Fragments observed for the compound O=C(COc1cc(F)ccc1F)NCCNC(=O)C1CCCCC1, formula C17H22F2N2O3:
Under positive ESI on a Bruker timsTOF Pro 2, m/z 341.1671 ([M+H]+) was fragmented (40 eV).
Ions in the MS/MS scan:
• 83.086,1.00
• 84.068,0.13
• 85.052,0.47
• 143.031,0.04
• 154.123,0.11
• 164.051,0.03
• 166.067,0.05
• 194.062,0.10
• 213.084,0.05
• 214.068,0.60
